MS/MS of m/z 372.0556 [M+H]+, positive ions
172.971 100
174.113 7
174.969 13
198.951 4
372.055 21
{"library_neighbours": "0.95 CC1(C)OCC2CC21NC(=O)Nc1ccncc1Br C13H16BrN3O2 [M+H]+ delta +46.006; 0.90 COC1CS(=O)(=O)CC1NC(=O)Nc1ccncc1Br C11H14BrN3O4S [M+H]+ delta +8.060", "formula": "C14H18BrN3O4", "fragments": "198.951 C6H4BrN2O+; 174.113 C8H16NO3+; 172.971 C5H6BrN2+", "groups": "ester, methoxy, urea, pyridine, aryl bromide", "smiles": "COC(=O)CC1(NC(=O)Nc2ccncc2Br)CCOCC1", "instrument": "Bruker timsTOF Pro 2", "collision_energy": "20 eV", "ccs": "181.3"}
